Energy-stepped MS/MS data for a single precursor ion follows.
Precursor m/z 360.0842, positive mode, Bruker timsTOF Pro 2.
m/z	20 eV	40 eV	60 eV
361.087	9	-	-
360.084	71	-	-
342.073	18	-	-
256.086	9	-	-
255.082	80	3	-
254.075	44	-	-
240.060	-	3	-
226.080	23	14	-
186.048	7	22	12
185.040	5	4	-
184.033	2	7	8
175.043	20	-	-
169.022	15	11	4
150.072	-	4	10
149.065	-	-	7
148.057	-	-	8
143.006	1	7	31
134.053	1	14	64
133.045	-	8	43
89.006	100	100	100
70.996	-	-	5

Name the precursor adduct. [M+H]+
What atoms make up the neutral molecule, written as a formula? C16H19ClFNO3S
Tentative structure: CC(C)(C(=O)NC1CC1c1c(F)cccc1Cl)S(=O)(=O)C1CC1
